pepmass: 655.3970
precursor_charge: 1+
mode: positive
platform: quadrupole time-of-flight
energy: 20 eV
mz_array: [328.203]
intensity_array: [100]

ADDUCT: [2M+H]+
NEUTRAL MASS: 327.1947
FORMULA: C19H25N3O2
